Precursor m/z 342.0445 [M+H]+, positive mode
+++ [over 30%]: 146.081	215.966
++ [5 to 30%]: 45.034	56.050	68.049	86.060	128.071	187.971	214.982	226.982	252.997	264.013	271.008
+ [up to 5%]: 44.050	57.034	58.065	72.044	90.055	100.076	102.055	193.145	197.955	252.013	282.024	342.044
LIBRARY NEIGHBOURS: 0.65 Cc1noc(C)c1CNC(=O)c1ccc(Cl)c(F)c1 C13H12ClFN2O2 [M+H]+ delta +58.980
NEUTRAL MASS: 341.0375
FORMULA: C13H16BrN3O3
FRAGMENTS: 264.013 C11H11BrN3+; 252.997 C10H10BrN2O+; 226.982 C8H8BrN2O+; 214.982 C7H8BrN2O+; 128.071 C6H10NO2+; 86.060 C4H8NO+; 68.049 C4H6N+; 45.034 C2H5O+
NAME: N-[1-(3-bromo-6-methylpyridine-2-carbonyl)azetidin-3-yl]-2-methoxyacetamide
SMILES: COCC(=O)NC1CN(C(=O)c2nc(C)ccc2Br)C1
INSTRUMENT: Orbitrap ID-X
COLLISION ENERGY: 30% (normalized)
